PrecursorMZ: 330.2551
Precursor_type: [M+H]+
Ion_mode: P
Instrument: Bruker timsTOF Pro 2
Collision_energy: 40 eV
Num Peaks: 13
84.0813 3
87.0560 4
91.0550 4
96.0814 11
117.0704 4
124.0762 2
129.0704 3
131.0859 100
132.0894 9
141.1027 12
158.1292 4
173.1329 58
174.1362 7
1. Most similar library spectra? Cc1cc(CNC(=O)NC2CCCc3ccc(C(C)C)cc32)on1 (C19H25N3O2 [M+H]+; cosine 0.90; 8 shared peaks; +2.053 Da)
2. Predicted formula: C20H31N3O
3. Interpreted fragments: 173.1329 C13H17+, 141.1027 C7H13N2O+, 131.0859 C10H11+
4. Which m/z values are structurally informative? 91.0550 = benzyl/tropylium; 84.0813 = tetrahydropyridinium (piperidine type)
5. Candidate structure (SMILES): CC(C)c1ccc2c(c1)C(NC1CCN(CC(N)=O)CC1)CCC2
